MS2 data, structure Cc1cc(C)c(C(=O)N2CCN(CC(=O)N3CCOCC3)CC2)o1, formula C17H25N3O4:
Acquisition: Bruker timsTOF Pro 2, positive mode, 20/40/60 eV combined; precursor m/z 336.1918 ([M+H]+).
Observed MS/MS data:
strong (>30%): 123.044 [C7H7O2+] 221.129 [C12H17N2O2+] 336.193 [C17H26N3O4+]
medium (5-30%): 109.065 166.087 [C9H12NO2+] 240.135 [C11H18N3O3+]
weak (<5%): 125.071 [C6H9N2O+]
